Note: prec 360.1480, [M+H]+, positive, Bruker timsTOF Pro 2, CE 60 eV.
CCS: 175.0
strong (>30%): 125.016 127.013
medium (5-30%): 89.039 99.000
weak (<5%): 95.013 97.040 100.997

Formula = C19H22ClN3O2
Smiles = CCn1nc(C(=O)N(Cc2ccccc2Cl)C2CCCC2)ccc1=O
